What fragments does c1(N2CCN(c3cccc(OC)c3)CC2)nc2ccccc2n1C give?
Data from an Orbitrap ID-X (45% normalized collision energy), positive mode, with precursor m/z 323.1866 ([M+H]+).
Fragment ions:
133.0758, 44 <C8H9N2+>; 134.0598, 101 <C8H8NO+>; 148.0868, 72 <C8H10N3+>; 150.0912, 93 <C9H12NO+>; 160.0868, 75 <C9H10N3+>; 172.0869, 34 <C10H10N3+>
174.1026, 999 <C10H12N3+>; 176.1070, 194 <C11H14NO+>; 200.1184, 85 <C12H14N3+>; 321.1718, 30; 323.1873, 418 <C19H23N4O+>
